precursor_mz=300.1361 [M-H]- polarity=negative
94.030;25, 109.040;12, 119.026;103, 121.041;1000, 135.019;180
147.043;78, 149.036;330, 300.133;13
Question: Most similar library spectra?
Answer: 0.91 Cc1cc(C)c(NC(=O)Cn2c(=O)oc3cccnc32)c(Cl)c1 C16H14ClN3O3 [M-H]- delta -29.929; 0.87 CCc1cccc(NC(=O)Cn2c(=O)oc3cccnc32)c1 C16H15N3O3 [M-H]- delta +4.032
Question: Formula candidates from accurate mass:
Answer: C16H19N3O3 (+2.4 ppm), C11H20ClN7O (+5.3 ppm), C8H24ClN7OS (-5.9 ppm), C9H16FN9O2 (+7.6 ppm); 30 CHNOPSFCl formulas within 10 ppm
Question: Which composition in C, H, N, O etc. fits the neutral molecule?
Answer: C16H19N3O3
Question: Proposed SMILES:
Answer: O=C(Cn1c(=O)oc2cccnc21)NCCC1=CCCCC1
Question: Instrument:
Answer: Bruker timsTOF Pro 2
Question: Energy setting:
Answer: 40 eV
Question: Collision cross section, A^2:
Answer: 168.1
